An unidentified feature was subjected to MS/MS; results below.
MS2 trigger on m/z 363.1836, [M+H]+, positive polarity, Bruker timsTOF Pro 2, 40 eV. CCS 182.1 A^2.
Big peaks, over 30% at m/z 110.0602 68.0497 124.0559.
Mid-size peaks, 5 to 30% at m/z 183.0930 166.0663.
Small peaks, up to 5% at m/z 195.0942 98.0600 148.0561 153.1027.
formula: C18H23FN4O3
smiles: c1cc(F)ccc1N(CCC(N)=O)C(=O)CN(C)Cc1c(C)noc1C
